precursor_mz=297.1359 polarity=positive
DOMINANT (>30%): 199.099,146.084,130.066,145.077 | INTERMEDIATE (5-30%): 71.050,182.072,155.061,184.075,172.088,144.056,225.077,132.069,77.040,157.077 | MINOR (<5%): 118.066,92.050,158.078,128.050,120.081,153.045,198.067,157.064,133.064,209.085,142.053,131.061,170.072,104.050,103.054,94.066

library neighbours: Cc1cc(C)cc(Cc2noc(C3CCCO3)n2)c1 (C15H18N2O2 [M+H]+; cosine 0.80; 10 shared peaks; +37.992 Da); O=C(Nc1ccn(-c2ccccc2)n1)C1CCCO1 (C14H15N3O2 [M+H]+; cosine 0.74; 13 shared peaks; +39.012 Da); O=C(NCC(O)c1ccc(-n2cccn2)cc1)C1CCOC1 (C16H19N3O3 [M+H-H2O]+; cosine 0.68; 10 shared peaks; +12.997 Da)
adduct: [M+H]+
formula: C16H16N4O2
diagnostic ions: 77.040 = phenyl
groups: amide, nitrile, benzene ring, pyrazole
smiles: Cc1c(C#N)nn(-c2ccccc2)c1NC(=O)C1CCCO1
name: (2R)-N-(3-cyano-4-methyl-1-phenyl-1H-pyrazol-5-yl)oxolane-2-carboxamide
instrument: Bruker timsTOF Pro 2
collision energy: 40 eV
ccs: 170.5
